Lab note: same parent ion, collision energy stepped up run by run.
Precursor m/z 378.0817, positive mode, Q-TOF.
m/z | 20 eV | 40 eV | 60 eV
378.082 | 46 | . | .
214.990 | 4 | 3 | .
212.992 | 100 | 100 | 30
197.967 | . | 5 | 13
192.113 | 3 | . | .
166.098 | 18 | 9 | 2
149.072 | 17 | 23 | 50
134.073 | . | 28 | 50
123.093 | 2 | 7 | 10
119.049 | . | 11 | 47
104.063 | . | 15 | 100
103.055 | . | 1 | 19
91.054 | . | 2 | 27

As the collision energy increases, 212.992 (C9H10BrO+) gives way to 104.063 (C8H8+) as the dominant ion.
{"adduct": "[M+H]+", "fragments": "212.992 C9H10BrO+, 166.098 C8H12N3O+, 149.072 C8H9N2O+, 134.073 C7H8N3+, 123.093 C7H11N2+, 104.063 C8H8+, 103.055 C8H7+, 91.054 C7H7+", "formula": "C17H20BrN3O2", "smiles": "O(C)c1cc(Br)ccc1C(C)NC(=O)c1cnn2c1CCCC2"}
